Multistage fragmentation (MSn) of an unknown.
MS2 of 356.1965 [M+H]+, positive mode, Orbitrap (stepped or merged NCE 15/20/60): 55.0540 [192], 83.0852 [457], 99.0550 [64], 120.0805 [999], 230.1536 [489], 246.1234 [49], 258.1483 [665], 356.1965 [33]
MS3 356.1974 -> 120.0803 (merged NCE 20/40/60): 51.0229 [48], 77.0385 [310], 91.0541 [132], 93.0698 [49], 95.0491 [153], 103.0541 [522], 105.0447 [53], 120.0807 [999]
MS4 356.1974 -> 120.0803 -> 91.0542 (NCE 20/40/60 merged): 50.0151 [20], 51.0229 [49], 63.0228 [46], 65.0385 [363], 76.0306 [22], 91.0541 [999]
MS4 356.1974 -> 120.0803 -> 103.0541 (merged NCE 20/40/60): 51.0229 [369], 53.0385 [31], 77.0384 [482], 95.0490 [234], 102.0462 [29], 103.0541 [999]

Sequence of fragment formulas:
C20H26N3O3+ -(C12H16N2O3)-> C8H10N+ -(CH3N)-> C7H7+
C20H26N3O3+ -(C12H16N2O3)-> C8H10N+ -(H3N)-> C8H7+
1. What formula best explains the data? C20H25N3O3
2. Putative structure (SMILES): Cc1cc(NC(=O)C(Cc2ccccc2)NC(=O)C2CCCCC2)no1
